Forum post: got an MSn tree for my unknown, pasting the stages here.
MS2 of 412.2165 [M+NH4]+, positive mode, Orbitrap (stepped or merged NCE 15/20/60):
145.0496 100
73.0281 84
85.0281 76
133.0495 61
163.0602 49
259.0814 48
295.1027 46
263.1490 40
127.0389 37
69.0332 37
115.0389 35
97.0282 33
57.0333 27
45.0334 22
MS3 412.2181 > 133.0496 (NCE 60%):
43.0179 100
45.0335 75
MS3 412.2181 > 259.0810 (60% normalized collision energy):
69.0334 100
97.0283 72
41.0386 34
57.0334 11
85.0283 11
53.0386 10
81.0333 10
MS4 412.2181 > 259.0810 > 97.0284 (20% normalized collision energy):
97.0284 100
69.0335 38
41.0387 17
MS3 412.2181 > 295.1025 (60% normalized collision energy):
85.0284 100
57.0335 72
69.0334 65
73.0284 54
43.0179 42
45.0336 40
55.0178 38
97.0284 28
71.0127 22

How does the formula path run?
C17H34NO10+ -(C12H25NO6)-> C5H9O4+
C17H34NO10+ -(C6H19NO3)-> C11H15O7+ -(C6H10O5)-> C5H5O2+
C17H34NO10+ -(C6H15NO)-> C11H19O9+
Which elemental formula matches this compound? C17H30O10. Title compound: (Z)-3-Hexenylvicianoside. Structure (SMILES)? CCC=CCCOC1OC(COC2OCC(O)C(O)C2O)C(O)C(O)C1O.
